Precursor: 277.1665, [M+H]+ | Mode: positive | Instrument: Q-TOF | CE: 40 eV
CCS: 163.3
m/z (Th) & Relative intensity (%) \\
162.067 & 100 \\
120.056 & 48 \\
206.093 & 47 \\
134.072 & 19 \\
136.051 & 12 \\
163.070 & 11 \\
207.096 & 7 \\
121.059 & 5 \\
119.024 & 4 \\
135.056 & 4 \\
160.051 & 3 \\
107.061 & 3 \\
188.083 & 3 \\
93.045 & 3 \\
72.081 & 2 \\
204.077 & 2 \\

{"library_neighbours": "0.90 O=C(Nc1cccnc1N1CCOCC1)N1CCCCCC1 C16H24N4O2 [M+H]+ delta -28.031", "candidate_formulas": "C14H20N4O2 (+2.2 ppm), C13H25ClN2O2 (-4.5 ppm), C9H21ClN8 (+5.3 ppm), C9H20F4N4O (+6.9 ppm); 8 CHNOPSFCl formulas within 10 ppm", "formula": "C14H20N4O2", "fragments": "206.093 C10H12N3O2+; 162.067 C8H8N3O+; 160.051 C8H6N3O+; 136.051 C6H6N3O+; 135.056 C7H7N2O+; 134.072 C7H8N3+; 120.056 C6H6N3+; 119.024 C6H3N2O+", "smiles": "CC1CN(C(=O)Nc2cccnc2N2CCOCC2)C1"}
